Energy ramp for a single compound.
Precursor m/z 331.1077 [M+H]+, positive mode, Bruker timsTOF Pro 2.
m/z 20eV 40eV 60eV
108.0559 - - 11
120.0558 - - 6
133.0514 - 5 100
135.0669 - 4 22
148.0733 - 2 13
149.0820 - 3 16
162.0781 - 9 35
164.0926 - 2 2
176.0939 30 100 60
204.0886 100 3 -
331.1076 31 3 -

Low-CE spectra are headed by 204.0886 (C9H10N5O+); high-CE spectra are headed by 133.0514 (C6H5N4+).
1. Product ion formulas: 204.0886 C9H10N5O+; 176.0939 C8H10N5+; 162.0781 C7H8N5+; 135.0669 C6H7N4+; 133.0514 C6H5N4+
2. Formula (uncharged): C15H15ClN6O
3. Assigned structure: CN(CC(=O)Nc1ccc(Cl)cc1)c1ncnc2c1cnn2C
